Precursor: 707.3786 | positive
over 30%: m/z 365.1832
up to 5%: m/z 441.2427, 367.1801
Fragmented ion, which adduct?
[2M+Na]+
Determine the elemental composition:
C20H26N2O3
Assign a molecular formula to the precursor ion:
C40H52N4NaO6+
Write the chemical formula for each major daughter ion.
365.1832 C20H26N2NaO3+
Instrument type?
Bruker timsTOF Pro 2
CE:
60 eV
Collision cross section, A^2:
280.3
